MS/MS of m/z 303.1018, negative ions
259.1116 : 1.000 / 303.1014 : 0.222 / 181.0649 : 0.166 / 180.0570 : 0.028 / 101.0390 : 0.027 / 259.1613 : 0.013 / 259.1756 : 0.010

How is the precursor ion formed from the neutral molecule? [M-H]-
Formula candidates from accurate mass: C14H17N4O2P (+0.5 ppm), C10H22FO7P (+1.2 ppm), C20H16O3 (-2.9 ppm), C10H17ClF4N4 (+4.2 ppm); 24 CHNOPSFCl formulas within 5 ppm
Write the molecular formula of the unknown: C20H16O3
Main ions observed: 259.1116 C19H15O-; 181.0649 C13H9O-
Which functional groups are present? benzene ring
SMILES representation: O=c1oc2c(c(O)c1Cc1ccccc1)-c1ccccc1CC2
Which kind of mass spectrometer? Orbitrap ID-X
CE: 30% (normalized)
